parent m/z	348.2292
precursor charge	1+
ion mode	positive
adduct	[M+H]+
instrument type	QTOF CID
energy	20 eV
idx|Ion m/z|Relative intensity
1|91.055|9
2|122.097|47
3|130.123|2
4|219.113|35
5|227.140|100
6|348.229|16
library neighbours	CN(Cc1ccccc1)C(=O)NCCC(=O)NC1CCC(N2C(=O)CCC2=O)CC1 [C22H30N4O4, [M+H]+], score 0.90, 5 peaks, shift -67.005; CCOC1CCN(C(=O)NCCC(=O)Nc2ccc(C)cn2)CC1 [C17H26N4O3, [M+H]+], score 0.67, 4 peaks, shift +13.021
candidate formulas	C19H29N3O3 (+3.0 ppm), C9H27F2N9O3 (+4.1 ppm), C16H33N3O3S (-6.7 ppm), C12H26FN9O2 (+7.4 ppm); 19 CHNOPSFCl formulas within 10 ppm
formula	C19H29N3O3
fragments	227.140 C11H19N2O3+; 219.113 C12H15N2O2+; 122.097 C8H12N+; 91.055 C7H7+
smiles	c1ccc(CN(C)C(=O)NCCC(=O)N2CC(C)OC(C)(C)C2)cc1
name	1-benzyl-1-methyl-3-[3-oxo-3-(2,2,6-trimethylmorpholin-4-yl)propyl]urea
